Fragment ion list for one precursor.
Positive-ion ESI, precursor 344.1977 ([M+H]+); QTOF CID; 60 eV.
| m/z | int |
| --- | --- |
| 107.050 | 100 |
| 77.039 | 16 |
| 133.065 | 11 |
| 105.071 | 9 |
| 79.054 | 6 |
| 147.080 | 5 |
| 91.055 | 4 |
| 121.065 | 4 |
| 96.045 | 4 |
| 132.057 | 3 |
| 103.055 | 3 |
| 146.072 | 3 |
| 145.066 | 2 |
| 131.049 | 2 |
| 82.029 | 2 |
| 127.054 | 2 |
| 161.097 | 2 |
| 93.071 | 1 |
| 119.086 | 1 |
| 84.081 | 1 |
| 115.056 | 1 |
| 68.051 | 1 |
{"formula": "C19H25N3O3", "smiles": "Cc1cc(CNC(=O)N2CCC(CCc3ccc(O)cc3)CC2)on1"}
